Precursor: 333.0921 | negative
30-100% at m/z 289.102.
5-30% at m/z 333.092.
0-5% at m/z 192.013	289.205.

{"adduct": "[M-H]-", "neutral_mass": "334.0987", "candidate_formulas": "C16H18N2O4S (+1.9 ppm), C19H15ClN4 (+2.6 ppm), C15H21Cl2FN2O (-6.3 ppm), C13H14N6O5 (-9.6 ppm); 88 CHNOPSFCl formulas within 10 ppm", "formula": "C16H18N2O4S", "rdbe": "9", "groups": "carboxylic acid, sulfonamide, benzene ring, pyridine, pyrrolidine", "smiles": "CCC1(C(=O)O)CCN(S(=O)(=O)c2cccc3ncccc23)C1", "instrument": "Bruker timsTOF Pro 2", "collision_energy": "20 eV", "ccs": "174.1"}
